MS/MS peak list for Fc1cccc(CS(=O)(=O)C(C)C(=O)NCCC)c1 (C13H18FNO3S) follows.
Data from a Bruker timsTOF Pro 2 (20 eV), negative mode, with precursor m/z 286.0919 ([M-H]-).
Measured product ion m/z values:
#1 (63.963, 48) = O2S-
#2 (78.986, 5) = CH3O2S-
#3 (137.077, 10)
#4 (159.035, 45) = C6H9NO2S-
#5 (159.039, 6)
#6 (176.037, 2)
#7 (177.046, 100) = C6H11NO3S-
#8 (183.031, 2)
#9 (222.128, 17)
#10 (286.090, 8) = C13H17FNO3S-
